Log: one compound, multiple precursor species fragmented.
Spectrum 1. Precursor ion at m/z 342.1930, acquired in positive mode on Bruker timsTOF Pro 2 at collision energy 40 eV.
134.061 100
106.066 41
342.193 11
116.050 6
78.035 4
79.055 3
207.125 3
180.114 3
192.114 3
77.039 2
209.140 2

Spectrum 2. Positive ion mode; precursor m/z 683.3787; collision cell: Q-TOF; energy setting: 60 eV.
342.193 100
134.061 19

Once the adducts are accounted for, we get 341.1857 from 342.1930 as [M+H]+; 341.1857 from 683.3787 as [2M+H]+.
Identify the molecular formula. C18H23N5O2
Fragment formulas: from the [M+H]+ precursor, 207.125 C10H15N4O+, 134.061 C8H8NO+, 116.050 C8H6N+, 106.066 C7H8N+, 78.035 C5H4N+
Translate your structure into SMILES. CCc1cnccc1C(=O)N1CCC(c2cc(O)nc(N(C)C)n2)C1
